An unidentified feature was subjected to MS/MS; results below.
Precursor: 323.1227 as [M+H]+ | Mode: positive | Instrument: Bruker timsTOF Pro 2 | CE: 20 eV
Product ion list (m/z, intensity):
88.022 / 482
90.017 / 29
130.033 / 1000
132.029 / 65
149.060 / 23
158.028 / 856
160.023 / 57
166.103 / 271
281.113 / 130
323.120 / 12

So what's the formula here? C16H19FN2O2S
Which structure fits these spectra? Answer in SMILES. CC(=O)N1CSCC1C(=O)N1CCc2cc(F)ccc2C1C
